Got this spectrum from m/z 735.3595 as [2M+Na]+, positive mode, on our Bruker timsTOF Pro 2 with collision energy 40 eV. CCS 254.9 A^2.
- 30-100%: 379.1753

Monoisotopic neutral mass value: 356.1848
What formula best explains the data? C19H24N4O3
